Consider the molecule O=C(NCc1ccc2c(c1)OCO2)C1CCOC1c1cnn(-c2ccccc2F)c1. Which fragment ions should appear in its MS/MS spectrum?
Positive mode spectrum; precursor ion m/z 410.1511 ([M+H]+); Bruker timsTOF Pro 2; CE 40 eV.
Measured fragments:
strong (>30%): 135.0446
medium (5-30%): 233.1096 [C13H14FN2O+] 410.1530 [C22H21FN3O4+] 215.0989 [C13H12FN2+]
weak (<5%): 175.0674 [C10H8FN2+] 259.0881 [C14H12FN2O2+] 191.0620 [C10H8FN2O+]
Collision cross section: 198.9
